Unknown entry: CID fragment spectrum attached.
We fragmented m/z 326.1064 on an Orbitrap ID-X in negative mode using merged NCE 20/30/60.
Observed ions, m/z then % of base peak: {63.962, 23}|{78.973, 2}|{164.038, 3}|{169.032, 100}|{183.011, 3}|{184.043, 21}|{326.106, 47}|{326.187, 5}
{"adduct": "[M-H]-", "formula": "C15H21NO5S", "smiles": "CCc1ccccc1S(=O)(=O)NC(CC1CCOC1)C(=O)O"}
